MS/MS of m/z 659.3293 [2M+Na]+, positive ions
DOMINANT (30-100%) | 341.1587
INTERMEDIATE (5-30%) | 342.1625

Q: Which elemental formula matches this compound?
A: C16H22N4O3
Q: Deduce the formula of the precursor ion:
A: C32H44N8NaO6+
Q: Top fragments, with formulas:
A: 341.1587 C16H22N4NaO3+
Q: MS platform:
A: Bruker timsTOF Pro 2
Q: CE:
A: stepped 20/40/60 eV
Q: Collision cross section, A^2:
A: 260.8
